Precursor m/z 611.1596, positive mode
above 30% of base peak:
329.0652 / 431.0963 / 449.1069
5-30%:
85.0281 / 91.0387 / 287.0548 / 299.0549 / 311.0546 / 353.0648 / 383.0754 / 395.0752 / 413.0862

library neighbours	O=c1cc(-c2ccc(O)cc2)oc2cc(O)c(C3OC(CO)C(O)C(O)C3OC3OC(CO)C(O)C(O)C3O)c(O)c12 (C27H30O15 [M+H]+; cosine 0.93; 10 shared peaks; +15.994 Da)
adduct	[M+H]+
candidate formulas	C33H19FN8O4 (+1.6 ppm), C27H30O16 (-1.7 ppm), C20H29F2N8O8PS (-1.9 ppm), C16H26F4N10O9S (-2.9 ppm), C28H34O11S2 (-3.2 ppm); 506 CHNOPSFCl formulas within 5 ppm
formula	C27H30O16
fragments	449.1069 C21H21O11+, 431.0963 C21H19O10+, 413.0862 C21H17O9+, 383.0754 C20H15O8+, 353.0648 C19H13O7+, 329.0652 C17H13O7+, 311.0546 C17H11O6+, 287.0548 C15H11O6+
np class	Shikimates and Phenylpropanoids / Flavonoids / Flavones
smiles	O=c1cc(-c2ccc(O)c(O)c2)oc2c(C3OC(CO)C(O)C(O)C3OC3OC(CO)C(O)C(O)C3O)c(O)cc(O)c12
name	2''-O-beta-L-galactopyranosylorientin
main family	Ranunculaceae
instrument	Orbitrap ID-X
collision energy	30% (normalized)
